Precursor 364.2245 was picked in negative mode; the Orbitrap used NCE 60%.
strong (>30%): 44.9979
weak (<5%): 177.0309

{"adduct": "[M+HCOO]-", "formula": "C18H29N3O2", "precursor_ion": "C19H30N3O4-"}
